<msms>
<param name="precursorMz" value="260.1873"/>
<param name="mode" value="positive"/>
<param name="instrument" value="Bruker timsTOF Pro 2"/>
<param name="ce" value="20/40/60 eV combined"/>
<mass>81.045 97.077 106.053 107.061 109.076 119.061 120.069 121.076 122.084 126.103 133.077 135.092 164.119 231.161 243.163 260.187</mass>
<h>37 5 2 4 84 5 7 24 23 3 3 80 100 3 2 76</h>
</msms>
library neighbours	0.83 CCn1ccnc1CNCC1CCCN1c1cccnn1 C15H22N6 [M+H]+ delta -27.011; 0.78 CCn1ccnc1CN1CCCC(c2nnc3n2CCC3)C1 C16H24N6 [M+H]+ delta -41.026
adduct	[M+H]+
neutral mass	259.1797
formula	C14H21N5
fragments	164.119 C9H14N3+, 135.092 C8H11N2+, 121.076 C7H9N2+, 109.076 C6H9N2+, 81.045 C4H5N2+
smiles	CCn1ccnc1CNCC1CCCn2ccnc21
